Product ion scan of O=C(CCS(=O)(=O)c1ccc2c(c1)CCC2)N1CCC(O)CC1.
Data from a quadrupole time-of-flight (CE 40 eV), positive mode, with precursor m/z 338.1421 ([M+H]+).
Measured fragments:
Peak: 84.081 / 14 C5H10N+
Peak: 102.092 / 7 C5H12NO+
Peak: 116.063 / 6 C9H8+
Peak: 137.043 / 4 C8H9S+
Peak: 138.092 / 12 C8H12NO+
Peak: 156.103 / 12 C8H14NO2+
Peak: 165.037 / 100 C9H9OS+
CCS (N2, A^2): 184.4
